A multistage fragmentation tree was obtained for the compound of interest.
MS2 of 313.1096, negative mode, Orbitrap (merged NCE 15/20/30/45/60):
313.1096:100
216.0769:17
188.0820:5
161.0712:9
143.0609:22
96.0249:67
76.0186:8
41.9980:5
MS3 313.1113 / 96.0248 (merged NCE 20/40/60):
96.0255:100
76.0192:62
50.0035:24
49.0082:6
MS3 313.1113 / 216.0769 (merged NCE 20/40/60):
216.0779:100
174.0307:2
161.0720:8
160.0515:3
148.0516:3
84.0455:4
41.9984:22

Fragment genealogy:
C16H14FN4O2-, minus C11H11N3O2 gives C5H3FN-
C16H14FN4O2-, minus C5H4FN gives C11H10N3O2-
adduct: [M-H]-
formula: C16H15FN4O2
smiles: O=C(NCc1cncc(N2CCCC2=O)c1)c1cncc(F)c1
